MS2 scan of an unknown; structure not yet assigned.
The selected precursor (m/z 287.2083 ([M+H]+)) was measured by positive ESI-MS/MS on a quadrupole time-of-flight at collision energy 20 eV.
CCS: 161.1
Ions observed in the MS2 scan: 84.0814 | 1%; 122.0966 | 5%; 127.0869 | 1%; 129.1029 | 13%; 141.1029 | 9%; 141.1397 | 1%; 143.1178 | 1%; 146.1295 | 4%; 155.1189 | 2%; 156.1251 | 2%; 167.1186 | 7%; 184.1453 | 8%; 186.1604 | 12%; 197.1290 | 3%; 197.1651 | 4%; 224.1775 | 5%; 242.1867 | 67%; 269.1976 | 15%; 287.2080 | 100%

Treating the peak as [M+H]+ leaves a neutral of 287.2083 - 1.0073 = 286.2010 Da.
3 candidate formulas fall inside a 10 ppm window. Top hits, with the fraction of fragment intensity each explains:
C13H26N4O3 +1.9 ppm, 100%
C11H23FN8 -6.8 ppm, 17%
C13H26F4N2 -7.6 ppm, 0%
m/z 242.1867 unexplained by C11H23FN8; explained by C13H26N4O3 as C12H24N3O2+.
The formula C13H26N4O3 best accounts for the observed fragments, at +1.9 ppm and RDBE 3.
The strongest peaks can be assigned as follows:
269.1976 C13H25N4O2+, loss of water (H2O)
242.1867 C12H24N3O2+, loss of formamide (or NH3 + CO) (CH3NO)
186.1604 C9H20N3O+, loss of C4H7NO2
184.1453 C9H18N3O+, loss of C4H9NO2
167.1186 C9H15N2O+, loss of C4H12N2O2
141.1029 C7H13N2O+, loss of C6H14N2O2
129.1029 C6H13N2O+, loss of C7H14N2O2
Structural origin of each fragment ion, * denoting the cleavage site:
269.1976 *C1CN(C(CC)C(N)=O)CCN(C(CC)C(N)=O)C1
Formula C13H26N4O3 - structure CCC(C(N)=O)N1CCN(C(CC)C(N)=O)CC(O)C1.
